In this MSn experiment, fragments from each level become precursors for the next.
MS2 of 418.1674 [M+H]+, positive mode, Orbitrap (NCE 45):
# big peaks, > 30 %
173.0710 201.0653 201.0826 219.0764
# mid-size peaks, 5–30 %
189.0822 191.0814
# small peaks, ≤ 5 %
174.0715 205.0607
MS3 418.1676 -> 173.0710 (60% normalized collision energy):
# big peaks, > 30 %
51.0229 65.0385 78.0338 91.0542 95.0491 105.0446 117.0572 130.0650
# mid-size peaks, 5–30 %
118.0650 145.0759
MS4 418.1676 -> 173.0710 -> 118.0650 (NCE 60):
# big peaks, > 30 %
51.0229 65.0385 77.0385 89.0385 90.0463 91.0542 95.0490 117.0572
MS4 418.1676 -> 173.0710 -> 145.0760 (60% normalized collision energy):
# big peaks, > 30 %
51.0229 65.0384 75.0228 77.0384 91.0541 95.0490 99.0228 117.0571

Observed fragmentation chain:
C23H21FN5O2+ -(C13H12FN3O)-> C10H9N2O+ -(C2HNO)-> C8H8N+
C23H21FN5O2+ -(C13H12FN3O)-> C10H9N2O+ -(CO)-> C9H9N2+
1. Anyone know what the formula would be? C23H20FN5O2
2. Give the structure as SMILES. Cc1c[nH]c(=O)n1-c1cccc(C(=O)N2CCc3c(ncn3-c3ccc(F)cc3)C2)c1
